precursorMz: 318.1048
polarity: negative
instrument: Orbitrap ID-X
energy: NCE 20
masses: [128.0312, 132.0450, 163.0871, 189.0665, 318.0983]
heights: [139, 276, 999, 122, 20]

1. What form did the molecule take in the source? [M-H]-
2. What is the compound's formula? C16H15F2N3O2
3. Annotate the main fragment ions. 189.0665 C10H9N2O2-; 163.0871 C9H11N2O-; 132.0450 C8H6NO-; 128.0312 C6H4F2N-
4. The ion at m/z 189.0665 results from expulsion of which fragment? C6H5F2N
5. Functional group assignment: amide, urea, benzene ring, aryl fluoride
6. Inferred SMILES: c1cc(NC(=O)Nc2c(F)cccc2F)ccc1CC(=O)NC
